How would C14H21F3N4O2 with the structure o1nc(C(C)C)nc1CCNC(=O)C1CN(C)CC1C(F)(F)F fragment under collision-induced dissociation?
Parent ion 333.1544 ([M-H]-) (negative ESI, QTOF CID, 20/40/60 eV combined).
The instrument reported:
intense, >30%: m/z 155.063 [C7H8FN2O-]
moderate, 5-30%: m/z 92.014 [C5H2NO-] 112.020 125.072 [C6H9N2O-] 175.068
faint, <5%: m/z 107.060 [C6H7N2-] 135.056 [C7H7N2O-] 210.065 313.149 [C14H19F2N4O2-] 333.159
CCS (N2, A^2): 191.4
